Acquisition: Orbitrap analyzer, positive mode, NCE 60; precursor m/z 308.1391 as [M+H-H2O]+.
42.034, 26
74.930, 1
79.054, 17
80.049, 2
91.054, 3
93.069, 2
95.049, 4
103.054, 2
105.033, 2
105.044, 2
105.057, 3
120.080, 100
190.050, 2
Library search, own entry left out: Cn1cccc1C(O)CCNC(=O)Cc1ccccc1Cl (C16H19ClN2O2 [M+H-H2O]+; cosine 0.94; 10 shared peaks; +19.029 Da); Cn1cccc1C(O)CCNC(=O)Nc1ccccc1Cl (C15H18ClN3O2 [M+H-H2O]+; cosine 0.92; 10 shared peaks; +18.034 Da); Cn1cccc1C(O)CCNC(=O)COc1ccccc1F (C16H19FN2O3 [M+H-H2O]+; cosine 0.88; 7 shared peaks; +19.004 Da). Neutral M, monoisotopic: 325.1426. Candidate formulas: C16H21F2N3S (-0.1 ppm), C18H19N3O3 (-0.8 ppm), C14H23F3NO2P (+1.7 ppm), C13H20ClN7O (+1.9 ppm), C13H19F4N3O2 (+3.2 ppm); 19 CHNOPSFCl formulas within 5 ppm. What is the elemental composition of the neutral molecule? C18H19N3O3. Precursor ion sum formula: C18H18N3O2+. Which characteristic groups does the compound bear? amide, alcohol, benzene ring. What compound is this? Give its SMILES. c1cc(C(O)CCNC(=O)c2cc(-c3ccccc3)on2)n(C)c1.
